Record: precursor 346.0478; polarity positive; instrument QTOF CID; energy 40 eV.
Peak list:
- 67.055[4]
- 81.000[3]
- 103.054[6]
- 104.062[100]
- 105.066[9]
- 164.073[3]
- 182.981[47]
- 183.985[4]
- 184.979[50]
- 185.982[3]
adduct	[M+H]+
neutral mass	345.0398
precursor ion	C14H21BrNO2S+
fragments	182.981 C8H8Br+; 104.062 C8H8+; 103.054 C8H7+; 81.000 CH5O2S+; 67.055 C5H7+
formula	C14H20BrNO2S
rdbe	5
groups	secondary amine, benzene ring, aryl bromide
name	[(1R)-1-(4-bromophenyl)ethyl]({[1-(methanesulfonylmethyl)cyclopropyl]methyl})amine
smiles	CC(NCC1(CS(C)(=O)=O)CC1)c1ccc(Br)cc1
